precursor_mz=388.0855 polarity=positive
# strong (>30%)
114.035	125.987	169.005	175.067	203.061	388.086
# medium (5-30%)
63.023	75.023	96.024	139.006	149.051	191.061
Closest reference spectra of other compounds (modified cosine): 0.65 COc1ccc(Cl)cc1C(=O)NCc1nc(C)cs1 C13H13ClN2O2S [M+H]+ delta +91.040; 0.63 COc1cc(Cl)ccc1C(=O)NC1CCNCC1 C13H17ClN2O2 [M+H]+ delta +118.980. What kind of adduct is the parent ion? [M+H]+. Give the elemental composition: C19H15ClFN3O3. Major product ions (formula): 203.061 C11H8FN2O+, 191.061 C10H8FN2O+, 175.067 C10H8FN2+, 169.005 C8H6ClO2+, 149.051 C8H6FN2+, 75.023 C6H3+. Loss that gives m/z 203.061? C8H8ClNO2. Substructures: amide, methoxy, benzene ring, pyridine, pyrimidine, aryl fluoride, aryl chloride. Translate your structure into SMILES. COc1ccc(Cl)cc1C(=O)N1CCc2nc3ccc(F)cn3c(=O)c2C1. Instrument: Orbitrap ID-X, MSn scans merged into one pseudo-MS2. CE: NCE 20/30/40/60 merged.
